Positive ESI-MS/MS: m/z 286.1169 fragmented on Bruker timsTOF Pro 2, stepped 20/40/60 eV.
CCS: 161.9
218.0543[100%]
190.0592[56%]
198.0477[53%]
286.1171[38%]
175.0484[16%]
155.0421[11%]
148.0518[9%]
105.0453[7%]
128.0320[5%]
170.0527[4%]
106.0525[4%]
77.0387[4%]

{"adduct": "[M+H-H2O]+", "formula": "C13H16F3N3O2", "precursor_ion": "C13H15F3N3O+", "fragments": "218.0543 C8H7F3N3O+; 198.0477 C8H6F2N3O+; 190.0592 C7H7F3N3+; 175.0484 C7H6F3N2+; 170.0527 C7H6F2N3+; 155.0421 C7H5F2N2+; 148.0518 C7H6N3O+; 105.0453 C6H5N2+", "groups": "amide; alcohol; pyrazole; trifluoromethyl", "smiles": "CC(O)(C(=O)N1CCc2[nH]nc(C(F)(F)F)c2C1)C1CC1"}
